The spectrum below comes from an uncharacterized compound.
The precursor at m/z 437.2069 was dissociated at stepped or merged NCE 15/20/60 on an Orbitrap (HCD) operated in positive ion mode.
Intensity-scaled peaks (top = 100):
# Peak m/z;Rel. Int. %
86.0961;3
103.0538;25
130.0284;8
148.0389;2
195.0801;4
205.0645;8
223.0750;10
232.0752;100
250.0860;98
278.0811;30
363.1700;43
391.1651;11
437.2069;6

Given [M+H]+, one obtains M = 437.2069 - 1.0073 = 436.1996 Da.
Considering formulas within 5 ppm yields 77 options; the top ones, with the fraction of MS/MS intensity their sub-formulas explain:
C25H28N2O5 -0.5 ppm, 100%
C15H26F2N8O5 +0.5 ppm, 91%
C16H30FN6O5P -0.7 ppm, 62%
The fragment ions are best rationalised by C25H28N2O5 (delta -0.5 ppm, RDBE 13).
Major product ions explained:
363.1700 C22H23N2O3+, loss of C3H6O2 (methyl acetate or propionic acid)
278.0811 C17H12NO3+, loss of C8H17NO2
250.0860 C16H12NO2+, loss of C9H17NO3
232.0752 C16H10NO+, loss of C9H19NO4
103.0538 C8H7+, loss of C17H22N2O5
Formula C25H28N2O5 - structure CCOC(=O)C(CC(C)C)NC(=O)C(Cc1ccccc1)N1C(=O)c2ccccc2C1=O.
